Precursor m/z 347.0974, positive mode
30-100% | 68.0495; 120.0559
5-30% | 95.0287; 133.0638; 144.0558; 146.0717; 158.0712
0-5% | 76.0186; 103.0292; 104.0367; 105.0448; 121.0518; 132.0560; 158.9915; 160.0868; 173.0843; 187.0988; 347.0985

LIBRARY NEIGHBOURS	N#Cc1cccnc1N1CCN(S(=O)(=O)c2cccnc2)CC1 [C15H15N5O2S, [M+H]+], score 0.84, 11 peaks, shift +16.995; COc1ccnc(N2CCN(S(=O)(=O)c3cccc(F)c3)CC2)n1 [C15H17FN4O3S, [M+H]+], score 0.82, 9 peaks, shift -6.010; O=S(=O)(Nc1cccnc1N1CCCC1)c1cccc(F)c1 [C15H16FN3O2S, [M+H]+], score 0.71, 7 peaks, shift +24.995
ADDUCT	[M+H]+
FORMULA	C16H15FN4O2S
PRECURSOR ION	C16H16FN4O2S+
FRAGMENTS	146.0717 C8H8N3+, 120.0559 C6H6N3+, 68.0495 C4H6N+
SMILES	N#Cc1ccnc(N2CCN(S(=O)(=O)c3ccc(F)cc3)CC2)c1
INSTRUMENT	Bruker timsTOF Pro 2
COLLISION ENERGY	40 eV
CCS	177.7
